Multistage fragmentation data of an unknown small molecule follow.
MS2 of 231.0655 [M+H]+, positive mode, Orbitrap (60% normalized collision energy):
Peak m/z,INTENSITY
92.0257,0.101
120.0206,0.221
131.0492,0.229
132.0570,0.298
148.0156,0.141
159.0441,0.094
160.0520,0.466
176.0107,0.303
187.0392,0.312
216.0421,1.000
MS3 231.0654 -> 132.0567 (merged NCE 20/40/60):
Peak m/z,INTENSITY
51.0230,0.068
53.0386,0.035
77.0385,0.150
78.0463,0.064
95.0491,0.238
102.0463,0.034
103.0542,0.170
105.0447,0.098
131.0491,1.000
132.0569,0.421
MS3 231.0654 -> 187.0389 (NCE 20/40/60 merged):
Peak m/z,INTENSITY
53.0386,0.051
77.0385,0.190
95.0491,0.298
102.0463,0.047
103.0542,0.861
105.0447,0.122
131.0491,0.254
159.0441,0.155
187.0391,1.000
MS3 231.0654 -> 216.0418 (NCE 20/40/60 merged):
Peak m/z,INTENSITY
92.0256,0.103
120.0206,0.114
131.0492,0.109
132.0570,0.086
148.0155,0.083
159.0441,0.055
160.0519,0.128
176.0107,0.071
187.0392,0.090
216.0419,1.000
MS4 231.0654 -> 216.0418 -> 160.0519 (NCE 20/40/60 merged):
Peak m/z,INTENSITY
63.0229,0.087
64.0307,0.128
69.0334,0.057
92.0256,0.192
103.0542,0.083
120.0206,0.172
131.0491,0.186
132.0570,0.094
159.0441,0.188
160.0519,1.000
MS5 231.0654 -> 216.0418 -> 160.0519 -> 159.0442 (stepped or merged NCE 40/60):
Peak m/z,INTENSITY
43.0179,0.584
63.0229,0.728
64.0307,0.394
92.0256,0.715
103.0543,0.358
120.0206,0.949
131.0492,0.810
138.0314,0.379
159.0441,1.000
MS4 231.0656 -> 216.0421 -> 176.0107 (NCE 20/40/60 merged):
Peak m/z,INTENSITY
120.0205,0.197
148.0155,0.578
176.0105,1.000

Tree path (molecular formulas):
C13H11O4+ -(C2H4O)-> C11H7O3+
C13H11O4+ -(CH3)-> C12H8O4+ -(C2O2)-> C10H8O2+ -(H)-> C10H7O2+
C13H11O4+ -(CH3)-> C12H8O4+ -(C3H4)-> C9H4O4+
{"formula": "C13H10O4", "np_class": "Polyketides; Chromanes; Chromones", "smiles": "c12cc3occc3c(OC)c1c(=O)cc(C)o2", "name": "Visnagin", "reported_from": "Ammi visnaga, Pimpinella wallichiana, Pimpinella monoica"}
